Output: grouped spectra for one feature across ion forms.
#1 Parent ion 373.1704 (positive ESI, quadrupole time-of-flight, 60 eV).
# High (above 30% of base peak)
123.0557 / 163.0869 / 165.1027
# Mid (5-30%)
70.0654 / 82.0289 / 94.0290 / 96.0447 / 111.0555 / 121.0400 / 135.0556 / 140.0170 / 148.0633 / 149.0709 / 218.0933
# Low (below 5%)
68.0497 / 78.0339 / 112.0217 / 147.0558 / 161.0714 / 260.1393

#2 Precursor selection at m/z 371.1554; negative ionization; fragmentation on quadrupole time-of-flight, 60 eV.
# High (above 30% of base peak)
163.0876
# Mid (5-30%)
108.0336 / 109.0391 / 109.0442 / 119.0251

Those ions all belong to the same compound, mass 372.1631 from 373.1704 as [M+H]+, 372.1627 from 371.1554 as [M-H]-.
{"formula": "C19H24N4O2S", "fragments": "from the [M-H]- precursor, 163.0876 C9H11N2O-; 119.0251 C6H3N2O-; 109.0391 C5H5N2O-; 108.0336 C5H4N2O-", "smiles": "Cc1cscc1NC(=O)N1CCC(Oc2cccnc2N2CCCC2)C1"}
